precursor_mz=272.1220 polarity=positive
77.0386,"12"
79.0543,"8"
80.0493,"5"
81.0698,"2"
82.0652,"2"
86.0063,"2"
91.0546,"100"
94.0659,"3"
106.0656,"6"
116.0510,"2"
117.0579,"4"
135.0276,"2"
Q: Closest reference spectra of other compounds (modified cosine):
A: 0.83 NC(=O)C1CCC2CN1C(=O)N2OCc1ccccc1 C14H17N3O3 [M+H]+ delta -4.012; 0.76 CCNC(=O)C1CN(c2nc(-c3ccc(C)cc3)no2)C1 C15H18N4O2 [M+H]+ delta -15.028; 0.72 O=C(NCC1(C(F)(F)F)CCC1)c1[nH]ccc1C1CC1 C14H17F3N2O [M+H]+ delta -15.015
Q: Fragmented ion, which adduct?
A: [M+H-NH3]+
Q: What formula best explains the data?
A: C15H20N4S
Q: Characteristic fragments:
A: 91.0546 = benzyl/tropylium; 77.0386 = phenyl
Q: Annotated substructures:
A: primary amine, benzene ring, pyrrolidine
Q: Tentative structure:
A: CC1CC(CN)CN1c1nnc(Cc2ccccc2)s1
Q: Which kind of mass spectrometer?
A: Bruker timsTOF Pro 2
Q: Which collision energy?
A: 60 eV
Q: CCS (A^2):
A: 164.2
